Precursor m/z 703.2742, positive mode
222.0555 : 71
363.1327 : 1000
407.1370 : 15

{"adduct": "[2M+Na]+", "neutral_mass": "340.1423", "formula": "C19H20N2O4", "groups": "amide; methoxy; benzene ring", "smiles": "COc1cccc(NC(=O)CCC(=O)N2CCOc3ccccc32)c1", "instrument": "Bruker timsTOF Pro 2", "collision_energy": "60 eV", "ccs": "255.7"}
